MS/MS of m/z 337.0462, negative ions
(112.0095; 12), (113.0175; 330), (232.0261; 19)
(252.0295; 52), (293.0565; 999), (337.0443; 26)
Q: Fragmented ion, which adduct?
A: [M-H]-
Q: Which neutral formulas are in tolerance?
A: C15H12F2N2O3S (-0.6 ppm), C11H16F5O2PS (+1.8 ppm), C8H19ClN2O8S (-4.7 ppm), C17H10F4O3 (-9.3 ppm); 123 CHNOPSFCl formulas within 10 ppm
Q: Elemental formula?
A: C15H12F2N2O3S
Q: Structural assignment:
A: c1sc(CNC(=O)C2CC2c2ccc(F)cc2F)nc1C(=O)O
Q: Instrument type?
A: Bruker timsTOF Pro 2
Q: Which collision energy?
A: 20 eV
Q: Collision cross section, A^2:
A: 185.5
